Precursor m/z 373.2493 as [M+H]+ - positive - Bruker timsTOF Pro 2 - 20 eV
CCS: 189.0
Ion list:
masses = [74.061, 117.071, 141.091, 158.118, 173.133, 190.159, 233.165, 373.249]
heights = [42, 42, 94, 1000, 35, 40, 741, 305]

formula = C22H32N2O3
name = 1-{2,6-dioxaspiro[4.5]decan-9-yl}-3-{[(1R,3S)-3-(propan-2-yl)-2,3-dihydro-1H-inden-1-yl]methyl}urea
smiles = CC(C)C1CC(CNC(=O)NC2CCOC3(CCOC3)C2)c2ccccc21
